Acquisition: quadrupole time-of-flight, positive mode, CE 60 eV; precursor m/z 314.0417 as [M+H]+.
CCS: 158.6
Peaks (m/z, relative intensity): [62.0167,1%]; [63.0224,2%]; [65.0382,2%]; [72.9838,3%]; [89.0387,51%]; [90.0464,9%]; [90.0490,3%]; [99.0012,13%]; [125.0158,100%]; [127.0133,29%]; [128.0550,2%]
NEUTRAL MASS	313.0340
PRECURSOR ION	C14H14ClFNO2S+
FRAGMENTS	125.0158 C7H6Cl+, 90.0464 C7H6+, 89.0387 C7H5+
DIAGNOSTIC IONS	125.0158 = chlorobenzyl
FORMULA	C14H13ClFNO2S
RDBE	8
GROUPS	sulfonamide, benzene ring, aryl fluoride, aryl chloride
SMILES	c1cc(F)cc(S(=O)(=O)N(C)Cc2ccccc2Cl)c1
